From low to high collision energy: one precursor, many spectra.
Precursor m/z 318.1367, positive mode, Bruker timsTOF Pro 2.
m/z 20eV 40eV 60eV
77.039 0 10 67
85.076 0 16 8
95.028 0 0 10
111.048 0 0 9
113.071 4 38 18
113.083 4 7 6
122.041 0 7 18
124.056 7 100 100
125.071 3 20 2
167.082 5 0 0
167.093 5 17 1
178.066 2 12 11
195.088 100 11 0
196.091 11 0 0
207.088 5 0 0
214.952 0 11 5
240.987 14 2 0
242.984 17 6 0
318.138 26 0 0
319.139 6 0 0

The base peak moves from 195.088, C8H11N4O2+, at the lowest energy to 124.056, C7H7FN+, at the highest.
Ion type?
[M+H]+
Which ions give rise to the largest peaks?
195.088 C8H11N4O2+; 178.066 C10H9FNO+; 167.093 C7H11N4O+; 124.056 C7H7FN+; 122.041 C7H5FN+; 95.028 C6H4F+; 85.076 C4H9N2+; 77.039 C6H5+
What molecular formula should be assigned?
C15H16FN5O2
SMILES:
Cc1c(NC(=O)C2CC(=O)N(c3ccccc3F)C2)nnn1C
Which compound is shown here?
N-(1,5-dimethyl-1H-1,2,3-triazol-4-yl)-1-(2-fluorophenyl)-5-oxopyrrolidine-3-carboxamide
